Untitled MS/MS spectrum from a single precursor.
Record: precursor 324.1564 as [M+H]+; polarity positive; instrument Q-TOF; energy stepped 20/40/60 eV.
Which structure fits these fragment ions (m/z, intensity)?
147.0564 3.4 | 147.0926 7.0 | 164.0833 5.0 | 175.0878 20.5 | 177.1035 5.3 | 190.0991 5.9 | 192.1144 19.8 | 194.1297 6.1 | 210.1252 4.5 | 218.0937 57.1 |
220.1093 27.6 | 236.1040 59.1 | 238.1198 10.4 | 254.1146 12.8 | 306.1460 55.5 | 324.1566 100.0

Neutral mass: 323.1481. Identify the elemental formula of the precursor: C15H22N3O5+. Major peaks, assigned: 306.1460 C15H20N3O4+; 236.1040 C11H14N3O3+; 218.0937 C11H12N3O2+. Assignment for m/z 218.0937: C11H12N3O2+. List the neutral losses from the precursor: H2O (water) to 306.1460; C4H8O2 (C4H8O2) to 236.1040. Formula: C15H21N3O5. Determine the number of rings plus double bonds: 7. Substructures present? carboxylic acid, carbamate, piperidine, imidazole. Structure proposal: Cc1nc(C2CCN(C(=O)OC3CCOC3)CC2)[nH]c1C(=O)O.
